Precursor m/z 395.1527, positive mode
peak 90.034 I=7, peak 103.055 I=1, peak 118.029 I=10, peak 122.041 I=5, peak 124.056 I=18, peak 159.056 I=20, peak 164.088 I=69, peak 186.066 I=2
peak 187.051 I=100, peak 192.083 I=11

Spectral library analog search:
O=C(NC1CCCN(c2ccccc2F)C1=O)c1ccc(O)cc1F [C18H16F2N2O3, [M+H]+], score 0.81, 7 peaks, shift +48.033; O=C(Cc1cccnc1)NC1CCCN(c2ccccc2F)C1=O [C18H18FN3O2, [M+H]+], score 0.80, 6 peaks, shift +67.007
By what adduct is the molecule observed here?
[M+H]+
What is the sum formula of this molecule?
C21H19FN4O3
Identify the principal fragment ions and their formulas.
192.083 C11H11FNO+; 164.088 C10H11FN+; 159.056 C9H7N2O+; 124.056 C7H7FN+; 122.041 C7H5FN+; 90.034 C6H4N+
Q: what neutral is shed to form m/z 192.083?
C10H9N3O2
What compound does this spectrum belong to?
N-[1-(2-fluorophenyl)-2-oxopiperidin-3-yl]-3-(5-methyl-1,3,4-oxadiazol-2-yl)benzamide
Write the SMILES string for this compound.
Cc1nnc(-c2cccc(C(=O)NC3CCCN(c4ccccc4F)C3=O)c2)o1
MS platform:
Bruker timsTOF Pro 2
Which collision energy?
40 eV
CCS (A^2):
200.0
